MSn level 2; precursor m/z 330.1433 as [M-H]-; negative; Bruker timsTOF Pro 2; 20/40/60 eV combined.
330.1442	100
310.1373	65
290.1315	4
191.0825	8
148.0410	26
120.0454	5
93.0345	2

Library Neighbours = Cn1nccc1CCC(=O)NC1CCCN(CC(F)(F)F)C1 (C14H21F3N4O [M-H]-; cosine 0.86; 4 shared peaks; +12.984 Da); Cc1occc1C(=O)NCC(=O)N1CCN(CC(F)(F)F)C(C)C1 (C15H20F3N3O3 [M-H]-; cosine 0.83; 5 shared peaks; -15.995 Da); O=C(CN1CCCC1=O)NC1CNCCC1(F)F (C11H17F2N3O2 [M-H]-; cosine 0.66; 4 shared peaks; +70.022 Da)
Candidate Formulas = C15H20F3N3O2 (-0.6 ppm), C20H23ClFN (+0.8 ppm), C10H18FN9O3 (-3.3 ppm), C12H21N5O6 (+4.2 ppm), C15H26ClN3OS (+6.2 ppm); 40 CHNOPSFCl formulas within 10 ppm
Formula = C15H20F3N3O2
Precursor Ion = C15H19F3N3O2-
Groups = phenol; tertiary amine; urea; benzene ring; trifluoromethyl
Smiles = O=C(NCc1cccc(O)c1)N1CCCN(CC(F)(F)F)CC1
Name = N-[(3-hydroxyphenyl)methyl]-4-(2,2,2-trifluoroethyl)-1,4-diazepane-1-carboxamide
